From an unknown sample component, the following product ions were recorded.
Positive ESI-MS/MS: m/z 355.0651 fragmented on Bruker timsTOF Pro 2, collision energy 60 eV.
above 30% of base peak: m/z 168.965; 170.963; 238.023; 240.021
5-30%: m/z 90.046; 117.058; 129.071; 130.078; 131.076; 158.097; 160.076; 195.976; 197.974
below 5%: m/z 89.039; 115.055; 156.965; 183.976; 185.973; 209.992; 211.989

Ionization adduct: [M+H]+. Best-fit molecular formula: C15H19BrN2O3. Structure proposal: CN(CC(=O)O)C(=O)C(c1cccc(Br)c1)N1CCCC1.
